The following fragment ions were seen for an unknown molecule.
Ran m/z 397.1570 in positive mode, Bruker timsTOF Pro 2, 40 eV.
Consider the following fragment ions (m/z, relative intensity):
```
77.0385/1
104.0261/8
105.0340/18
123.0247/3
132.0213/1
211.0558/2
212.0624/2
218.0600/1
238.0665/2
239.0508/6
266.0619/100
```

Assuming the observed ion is [M+H]+, M is 397.1570 - 1.0073 = 396.1497 Da.
Elemental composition C22H21FN2O4 (+3.0 ppm, RDBE 13), picked from 135 formulas within 10 ppm.
How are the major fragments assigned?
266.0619 C16H9FNO2+, loss of C6H13NO2
105.0340 C7H5O+, loss of C15H17FN2O3; benzoyl
104.0261 C7H4O+, loss of C15H18FN2O3
The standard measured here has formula C22H21FN2O4 and structure c1ccc(-c2ncc(-c3ccc(F)cc3)o2)c(C(=O)OCC(=O)N(CC)CC)c1.
